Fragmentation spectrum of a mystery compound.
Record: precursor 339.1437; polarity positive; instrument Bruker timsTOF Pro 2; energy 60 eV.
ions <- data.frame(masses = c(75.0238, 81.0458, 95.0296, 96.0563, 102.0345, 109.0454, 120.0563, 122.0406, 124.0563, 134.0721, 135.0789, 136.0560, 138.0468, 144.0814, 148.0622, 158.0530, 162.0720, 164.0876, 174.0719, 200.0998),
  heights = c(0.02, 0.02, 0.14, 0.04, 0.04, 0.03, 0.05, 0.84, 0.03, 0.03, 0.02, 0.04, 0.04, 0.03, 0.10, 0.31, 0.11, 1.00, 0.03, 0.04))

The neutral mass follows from [M+H]+ as 339.1437 - 1.0073 = 338.1364 Da.
Candidates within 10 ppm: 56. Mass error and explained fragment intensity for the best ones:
C11H15FN10O2 +0.2 ppm, 100%
C13H18F4N4O2 -0.5 ppm, 99%
C14H22F3N2O2P -2.0 ppm, 99%
C16H17F3N4O +2.9 ppm, 100%
C19H16F2N4 +6.3 ppm, 97%
Tie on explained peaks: C16H17F3N4O vs C11H15FN10O2. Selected C16H17F3N4O at +2.9 ppm, RDBE 9.
Reading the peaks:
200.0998 C9H12F2N3+, loss of C7H6FNO
158.0530 C6H6F2N3+, loss of C10H12FNO
148.0622 C8H8N2O+, loss of C8H10F3N2
136.0560 C8H7FN+, loss of C8H11F2N3O
124.0563 C7H7FN+, loss of C9H11F2N3O
122.0406 C7H5FN+, loss of C9H13F2N3O
95.0296 C6H4F+, loss of C10H14F2N4O
Correct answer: FC(F)Cn1ccc(NC2CCCN(c3ccccc3F)C2=O)n1 with formula C16H17F3N4O
